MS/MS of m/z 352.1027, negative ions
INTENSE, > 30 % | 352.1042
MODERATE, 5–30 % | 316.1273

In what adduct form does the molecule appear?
[M-H]-
Molecular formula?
C15H14F3N5O2
Instrument:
Orbitrap ID-X
CE:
20% (normalized)
